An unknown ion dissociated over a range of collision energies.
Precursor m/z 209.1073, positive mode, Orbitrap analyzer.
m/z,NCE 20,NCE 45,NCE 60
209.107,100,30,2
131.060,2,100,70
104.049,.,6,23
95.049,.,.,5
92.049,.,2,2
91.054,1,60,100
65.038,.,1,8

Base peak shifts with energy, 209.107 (C14H13N2+) first, then 91.054 (C7H7+) at the top of the ramp.
- Which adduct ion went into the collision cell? [M+H]+
- What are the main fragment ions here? 131.060 C8H7N2+, 91.054 C7H7+
- What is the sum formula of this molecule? C14H12N2
- Where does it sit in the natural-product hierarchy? Alkaloids; Anthranilic acid alkaloids
- Resolved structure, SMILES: c1ccc(Cc2nc3ccccc3[nH]2)cc1
- Compound: Bendazol
